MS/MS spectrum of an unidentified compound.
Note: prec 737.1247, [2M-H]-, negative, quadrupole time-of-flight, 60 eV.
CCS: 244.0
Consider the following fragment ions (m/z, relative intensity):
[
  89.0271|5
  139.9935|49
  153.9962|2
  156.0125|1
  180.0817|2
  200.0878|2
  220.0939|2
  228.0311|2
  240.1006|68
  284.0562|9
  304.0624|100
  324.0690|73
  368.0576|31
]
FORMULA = C14H15F4NO4S
GROUPS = carboxylic acid, sulfonamide, benzene ring, trifluoromethyl, aryl fluoride
SMILES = O=C(O)c1ccc(S(=O)(=O)NC2CCCCC2C(F)(F)F)c(F)c1
